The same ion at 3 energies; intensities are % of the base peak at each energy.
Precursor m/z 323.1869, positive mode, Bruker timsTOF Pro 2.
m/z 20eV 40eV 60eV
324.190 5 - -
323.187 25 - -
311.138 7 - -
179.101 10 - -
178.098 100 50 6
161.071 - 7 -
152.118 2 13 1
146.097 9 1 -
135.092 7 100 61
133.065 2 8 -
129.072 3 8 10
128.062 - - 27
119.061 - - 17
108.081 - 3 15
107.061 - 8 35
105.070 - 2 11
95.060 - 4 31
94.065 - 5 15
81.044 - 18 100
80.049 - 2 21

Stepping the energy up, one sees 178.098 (C9H12N3O+) lose its lead to 81.044 (C4H5N2+).
Q: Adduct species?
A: [M+H]+
Q: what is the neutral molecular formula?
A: C19H22N4O
Q: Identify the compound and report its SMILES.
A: O=C(NC1C2Cc3ccccc3C21)N1CCC(c2ccn[nH]2)CC1
